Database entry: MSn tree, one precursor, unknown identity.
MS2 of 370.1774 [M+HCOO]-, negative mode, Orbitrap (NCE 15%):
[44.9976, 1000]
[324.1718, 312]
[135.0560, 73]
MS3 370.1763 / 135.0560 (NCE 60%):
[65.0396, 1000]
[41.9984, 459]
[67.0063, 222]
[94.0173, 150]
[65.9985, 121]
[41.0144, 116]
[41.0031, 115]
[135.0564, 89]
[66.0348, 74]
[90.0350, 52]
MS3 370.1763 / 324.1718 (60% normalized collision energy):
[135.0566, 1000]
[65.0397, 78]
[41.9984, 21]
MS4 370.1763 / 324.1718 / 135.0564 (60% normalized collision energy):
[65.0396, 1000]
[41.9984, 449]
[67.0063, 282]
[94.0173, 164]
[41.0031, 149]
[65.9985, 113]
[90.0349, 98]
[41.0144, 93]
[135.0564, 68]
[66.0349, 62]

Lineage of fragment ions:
C20H24N3O4-, minus C13H17NO3 gives C7H7N2O-
C20H24N3O4-, minus CH2O2 gives C19H22N3O2-, minus C12H15NO gives C7H7N2O-
What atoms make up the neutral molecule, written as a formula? C19H23N3O2
Proposed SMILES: CCC(C(=O)NCCn1cnc(C2CC2)cc1=O)c1ccccc1
